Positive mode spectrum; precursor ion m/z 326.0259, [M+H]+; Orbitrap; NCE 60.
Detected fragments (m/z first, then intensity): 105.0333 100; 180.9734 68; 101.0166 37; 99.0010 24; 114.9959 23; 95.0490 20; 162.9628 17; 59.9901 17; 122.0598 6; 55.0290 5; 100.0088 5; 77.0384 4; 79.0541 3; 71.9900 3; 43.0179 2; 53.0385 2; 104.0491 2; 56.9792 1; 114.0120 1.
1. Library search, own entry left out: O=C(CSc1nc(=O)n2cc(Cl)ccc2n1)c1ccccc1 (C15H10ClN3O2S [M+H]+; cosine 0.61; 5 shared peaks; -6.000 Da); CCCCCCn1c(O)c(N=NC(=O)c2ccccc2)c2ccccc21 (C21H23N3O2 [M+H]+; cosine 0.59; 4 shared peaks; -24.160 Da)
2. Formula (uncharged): C12H11N3O4S2
3. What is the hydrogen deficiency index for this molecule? 9
